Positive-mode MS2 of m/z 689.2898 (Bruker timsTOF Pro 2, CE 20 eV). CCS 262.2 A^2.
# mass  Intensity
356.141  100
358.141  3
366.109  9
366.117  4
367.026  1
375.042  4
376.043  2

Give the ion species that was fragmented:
[2M+Na]+
From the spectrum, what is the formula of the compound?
C17H23N3O2S
